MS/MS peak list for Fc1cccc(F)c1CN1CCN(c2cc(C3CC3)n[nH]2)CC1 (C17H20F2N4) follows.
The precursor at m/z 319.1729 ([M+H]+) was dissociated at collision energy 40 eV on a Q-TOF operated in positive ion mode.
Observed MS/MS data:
# Mass|Int.|Annotation
123.079|20|C6H9N3+
124.087|19|C6H10N3+
127.036|24|C7H5F2+
136.087|53|C7H10N3+
149.095|7|C8H11N3+
150.103|100|C8H12N3+
177.114|45|C9H13N4+
190.121|5|C10H14N4+
